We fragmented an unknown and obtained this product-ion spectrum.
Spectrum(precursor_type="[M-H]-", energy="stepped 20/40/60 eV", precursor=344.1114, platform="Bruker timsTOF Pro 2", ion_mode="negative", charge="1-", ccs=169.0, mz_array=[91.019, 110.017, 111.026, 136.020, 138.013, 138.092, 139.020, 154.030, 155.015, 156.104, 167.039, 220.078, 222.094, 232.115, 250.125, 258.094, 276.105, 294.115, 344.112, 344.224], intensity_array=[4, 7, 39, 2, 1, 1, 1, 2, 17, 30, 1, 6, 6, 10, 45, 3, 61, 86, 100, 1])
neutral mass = 345.1188
precursor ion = C16H17F3NO4-
fragments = 294.115 C15H17FNO4-, 250.125 C14H17FNO2-, 232.115 C14H15FNO-, 222.094 C12H13FNO2-, 220.078 C12H11FNO2-, 156.104 C8H14NO2-, 110.017 C6H3FO-, 91.019 C6H3O-
formula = C16H18F3NO4
rdbe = 7
groups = carboxylic acid; amide; benzene ring; piperidine; aryl fluoride
smiles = O=C(O)CCC1CCCN(C(=O)c2ccc(F)cc2OC(F)F)C1
